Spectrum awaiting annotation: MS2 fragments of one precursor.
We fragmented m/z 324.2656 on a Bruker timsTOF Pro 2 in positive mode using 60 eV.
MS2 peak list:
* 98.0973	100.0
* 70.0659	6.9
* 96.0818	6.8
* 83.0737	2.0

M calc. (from [M+H]+): 324.2656 - 1.0073 = 323.2583 Da
Even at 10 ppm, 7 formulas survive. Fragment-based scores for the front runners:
C11H33N9S +1.1 ppm, 94%
C18H33N3O2 +3.2 ppm, 100%
C13H31F2N7 -8.0 ppm, 94%
C23H33N -9.2 ppm, 100%
Peak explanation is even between C18H33N3O2 and C23H33N. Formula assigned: C18H33N3O2 (+3.2 ppm, RDBE 4).
How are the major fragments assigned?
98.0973 C6H12N+, loss of C12H22N2O2
96.0818 C6H10N+, loss of C12H24N2O2
70.0659 C4H8N+, loss of C14H26N2O2
On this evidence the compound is 2-(1-hydroxycyclohexyl)-1-[4-(1-methylpiperidin-3-yl)piperazin-1-yl]ethan-1-one (C18H33N3O2), SMILES CN1CCCC(N2CCN(C(=O)CC3(O)CCCCC3)CC2)C1.
